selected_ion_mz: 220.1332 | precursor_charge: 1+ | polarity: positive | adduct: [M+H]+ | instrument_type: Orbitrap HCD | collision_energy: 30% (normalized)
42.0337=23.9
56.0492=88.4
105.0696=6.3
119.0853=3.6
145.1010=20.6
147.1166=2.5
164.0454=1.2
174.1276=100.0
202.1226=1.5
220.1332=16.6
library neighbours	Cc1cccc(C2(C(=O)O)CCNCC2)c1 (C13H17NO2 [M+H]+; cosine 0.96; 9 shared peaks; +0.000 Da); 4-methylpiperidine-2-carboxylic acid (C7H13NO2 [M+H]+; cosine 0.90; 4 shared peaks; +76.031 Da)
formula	C13H17NO2
smiles	Cc1ccc(C2(C(=O)O)CCNCC2)cc1
